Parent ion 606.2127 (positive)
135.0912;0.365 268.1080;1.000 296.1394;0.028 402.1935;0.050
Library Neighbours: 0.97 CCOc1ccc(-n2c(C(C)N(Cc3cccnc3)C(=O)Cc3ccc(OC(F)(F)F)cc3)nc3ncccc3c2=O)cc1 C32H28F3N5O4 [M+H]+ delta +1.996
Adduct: [M+H]+
Neutral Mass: 605.2050
Candidate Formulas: C32H27F4N5O3 (+0.7 ppm), C16H35F4N9O7S2 (+2.8 ppm), C33H31N7OS2 (+3.8 ppm), C35H32FN5S2 (-4.8 ppm); 338 CHNOPSFCl formulas within 5 ppm
Formula: C32H27F4N5O3
Precursor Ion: C32H28F4N5O3+
Fragments: 268.1080 C15H14N3O2+, 135.0912 C8H11N2+
Smiles: FC(F)(F)c1cc(CC(=O)N(Cc2cccnc2)C(C)c2nc3ncccc3c(=O)n2-c2ccc(OCC)cc2)ccc1F
Instrument: Orbitrap ID-X
Collision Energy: 30% (normalized)
